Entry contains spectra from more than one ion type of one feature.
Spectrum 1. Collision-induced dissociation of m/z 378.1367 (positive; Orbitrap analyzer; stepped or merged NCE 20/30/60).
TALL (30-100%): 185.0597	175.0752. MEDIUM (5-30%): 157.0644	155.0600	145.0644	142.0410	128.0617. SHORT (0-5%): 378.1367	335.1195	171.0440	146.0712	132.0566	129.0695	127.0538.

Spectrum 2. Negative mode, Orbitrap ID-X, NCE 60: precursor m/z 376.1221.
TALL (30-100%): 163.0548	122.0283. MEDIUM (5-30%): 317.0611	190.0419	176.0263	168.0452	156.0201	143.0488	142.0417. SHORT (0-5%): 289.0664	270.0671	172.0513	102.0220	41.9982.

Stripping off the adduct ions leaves 377.1294 from 378.1367 as [M+H]+; 377.1294 from 376.1221 as [M-H]-.
Formula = C20H16FN5O2
Fragments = from the [M+H]+ precursor, 185.0597 C12H9O2+, 157.0644 C11H9O+, 145.0644 C10H9O+
Smiles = COc1ccc(C(=O)Nc2ccc(F)c(-n3nnnc3C)c2)c2ccccc12
